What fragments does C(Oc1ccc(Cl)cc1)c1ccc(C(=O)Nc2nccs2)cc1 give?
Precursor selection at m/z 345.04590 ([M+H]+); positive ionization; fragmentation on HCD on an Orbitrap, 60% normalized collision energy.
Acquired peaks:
- + below 5%: 122.03573
- ++ 5-30%: 66.04599 [C5H6+]
- +++ above 30% of base peak: 90.04594 [C7H6+] 118.04080
